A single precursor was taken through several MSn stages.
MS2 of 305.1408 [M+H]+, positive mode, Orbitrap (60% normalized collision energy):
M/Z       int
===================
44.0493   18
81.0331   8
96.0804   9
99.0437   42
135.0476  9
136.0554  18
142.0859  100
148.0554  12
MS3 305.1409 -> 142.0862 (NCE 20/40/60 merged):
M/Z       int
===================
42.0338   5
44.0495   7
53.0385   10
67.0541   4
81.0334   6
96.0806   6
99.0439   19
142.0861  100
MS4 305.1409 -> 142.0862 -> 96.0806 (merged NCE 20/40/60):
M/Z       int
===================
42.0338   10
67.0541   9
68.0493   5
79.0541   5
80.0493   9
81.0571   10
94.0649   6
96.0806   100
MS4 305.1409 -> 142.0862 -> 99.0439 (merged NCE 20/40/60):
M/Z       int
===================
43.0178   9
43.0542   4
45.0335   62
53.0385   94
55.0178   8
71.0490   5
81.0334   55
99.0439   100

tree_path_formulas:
C15H18FN4O2+ -(C8H6FN3)-> C7H12NO2+ -(CH2O2)-> C6H10N+
C15H18FN4O2+ -(C8H6FN3)-> C7H12NO2+ -(C2H5N)-> C5H7O2+
Q: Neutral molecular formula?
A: C15H17FN4O2
Q: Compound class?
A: Organoheterocyclic compounds > Azoles > Triazoles
Q: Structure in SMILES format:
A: c1cccc(F)c1-n1nncc1CN1CCC(C(=O)O)CC1
